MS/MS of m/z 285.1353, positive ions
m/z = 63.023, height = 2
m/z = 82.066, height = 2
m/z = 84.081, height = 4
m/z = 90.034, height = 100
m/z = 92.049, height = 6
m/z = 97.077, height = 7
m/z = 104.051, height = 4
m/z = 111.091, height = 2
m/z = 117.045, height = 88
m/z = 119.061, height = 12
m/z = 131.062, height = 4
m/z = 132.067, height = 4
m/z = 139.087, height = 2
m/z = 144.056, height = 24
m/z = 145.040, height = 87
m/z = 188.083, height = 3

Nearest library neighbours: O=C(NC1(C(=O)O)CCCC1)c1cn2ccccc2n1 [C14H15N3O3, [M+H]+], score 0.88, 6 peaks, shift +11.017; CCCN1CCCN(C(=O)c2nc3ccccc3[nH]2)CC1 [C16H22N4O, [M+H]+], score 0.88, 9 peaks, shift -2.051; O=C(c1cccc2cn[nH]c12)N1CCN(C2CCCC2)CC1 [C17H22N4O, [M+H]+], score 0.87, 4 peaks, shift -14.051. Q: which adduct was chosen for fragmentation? [M+H]+. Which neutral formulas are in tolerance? C12H17FN4O3 (-1.6 ppm), C15H16N4O2 (+2.5 ppm), C12H20ClF3N2 (+4.6 ppm), C11H24O6S (-4.7 ppm), C14H20O6 (+7.2 ppm); 25 CHNOPSFCl formulas within 10 ppm. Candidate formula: C15H16N4O2. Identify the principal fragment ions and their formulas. 145.040 C8H5N2O+; 144.056 C8H6N3+; 119.061 C7H7N2+; 117.045 C7H5N2+; 90.034 C6H4N+. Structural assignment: O=C(c1nc2ccccc2[nH]1)N1CCN(C2CC2)C(=O)C1. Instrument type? Bruker timsTOF Pro 2. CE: 60 eV. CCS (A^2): 163.0.
